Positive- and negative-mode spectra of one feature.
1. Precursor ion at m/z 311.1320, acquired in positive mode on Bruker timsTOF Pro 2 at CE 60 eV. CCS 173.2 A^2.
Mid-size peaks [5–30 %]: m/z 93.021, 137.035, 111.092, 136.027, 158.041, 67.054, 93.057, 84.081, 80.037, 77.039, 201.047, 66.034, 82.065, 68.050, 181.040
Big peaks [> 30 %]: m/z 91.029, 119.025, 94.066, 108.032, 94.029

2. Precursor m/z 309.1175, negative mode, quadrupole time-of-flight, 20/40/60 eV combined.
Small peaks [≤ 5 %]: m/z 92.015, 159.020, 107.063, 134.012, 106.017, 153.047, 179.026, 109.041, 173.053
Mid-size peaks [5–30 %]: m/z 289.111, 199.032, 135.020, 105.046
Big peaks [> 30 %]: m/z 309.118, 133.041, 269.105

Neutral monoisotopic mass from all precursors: 310.1247 from 311.1320 as [M+H]+, 310.1248 from 309.1175 as [M-H]-.
{"formula": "C14H16F2N4O2", "fragments": "from the [M+H]+ precursor, 137.035 C6H5N2O2+; 119.025 C6H3N2O+; 94.066 C6H8N+; 94.029 C5H4NO+; 91.029 C5H3N2+", "smiles": "N#CC1CCN(C(=O)Nc2cccc(OCC(F)F)n2)CC1", "name": "4-cyano-N-[6-(2,2-difluoroethoxy)pyridin-2-yl]piperidine-1-carboxamide"}
